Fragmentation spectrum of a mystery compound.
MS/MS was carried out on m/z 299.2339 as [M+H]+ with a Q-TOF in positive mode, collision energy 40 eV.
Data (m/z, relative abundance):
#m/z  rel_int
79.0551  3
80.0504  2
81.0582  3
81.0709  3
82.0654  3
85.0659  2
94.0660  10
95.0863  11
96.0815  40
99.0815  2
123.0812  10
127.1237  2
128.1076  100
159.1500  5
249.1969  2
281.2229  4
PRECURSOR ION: C16H31N2O3+
FORMULA: C16H30N2O3
GROUPS: amide, alcohol, methoxy, tertiary amine, pyrrolidine
SMILES: COC1CC(CN(C)C(=O)CC2(O)CCCCC2)N(C)C1
